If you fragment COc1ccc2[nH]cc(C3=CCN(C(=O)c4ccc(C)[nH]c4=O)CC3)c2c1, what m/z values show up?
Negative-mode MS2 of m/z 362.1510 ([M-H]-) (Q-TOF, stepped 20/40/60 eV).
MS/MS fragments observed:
mz,intensity
108.0456,11
131.0380,82
133.0406,11
146.0617,58
151.0519,100
163.0520,16
177.0663,7
182.0615,8
183.0689,61
184.0678,5
198.0931,52
211.0885,22
212.0953,20
227.1192,7
362.1519,59
Collision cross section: 190.1
